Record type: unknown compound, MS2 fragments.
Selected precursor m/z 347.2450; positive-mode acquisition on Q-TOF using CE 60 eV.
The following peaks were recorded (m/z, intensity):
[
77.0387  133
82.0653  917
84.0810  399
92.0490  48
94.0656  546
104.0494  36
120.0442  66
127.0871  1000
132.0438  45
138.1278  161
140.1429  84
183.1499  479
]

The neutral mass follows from [M+H]+ as 347.2450 - 1.0073 = 346.2377 Da.
With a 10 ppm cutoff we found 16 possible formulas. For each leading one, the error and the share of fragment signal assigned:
C12H30N10S +0.5 ppm, 96%
C19H30N4O2 +2.4 ppm, 100%
C14H31ClN8 +4.9 ppm, 92%
C12H27FN10O +6.9 ppm, 97%
C14H28F2N8 -8.0 ppm, 99%
Consensus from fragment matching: C19H30N4O2 (+2.4 ppm error, RDBE 7).
Consistent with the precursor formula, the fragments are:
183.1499 C10H19N2O+, loss of C9H12N2O
127.0871 C6H11N2O+, loss of C13H20N2O
94.0656 C6H8N+, loss of C13H23N3O2
84.0810 C5H10N+, loss of C14H21N3O2
82.0653 C5H8N+, loss of C14H23N3O2
Structural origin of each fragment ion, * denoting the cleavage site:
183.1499 *C(=O)NCC1CCN(CC(C)C)C1
127.0871 *C(=O)NCC1CCN(*)C1
94.0656 *Nc1ccccc1
Note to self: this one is CC(C)CN1CCC(CNC(=O)NCCC(=O)Nc2ccccc2)C1, C19H30N4O2.
